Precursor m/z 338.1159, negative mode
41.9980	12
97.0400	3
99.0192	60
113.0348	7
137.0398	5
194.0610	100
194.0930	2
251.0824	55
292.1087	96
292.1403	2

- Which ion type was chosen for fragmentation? [M+HCOO]-
- State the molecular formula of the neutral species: C14H16FN3O3
- Annotated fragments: 41.9980 CNO-
- How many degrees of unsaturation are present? 8
- Give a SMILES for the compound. c1cc(F)ccc1C(C)(O)CNC(=O)Nc1conc1C
- MS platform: Orbitrap ID-X
- Collision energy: NCE 20%
